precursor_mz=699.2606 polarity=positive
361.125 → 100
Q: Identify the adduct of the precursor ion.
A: [2M+Na]+
Q: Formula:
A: C16H17F3N4O
Q: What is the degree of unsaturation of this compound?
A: 9
Q: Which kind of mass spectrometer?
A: Bruker timsTOF Pro 2
Q: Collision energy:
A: 20 eV
Q: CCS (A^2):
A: 231.1
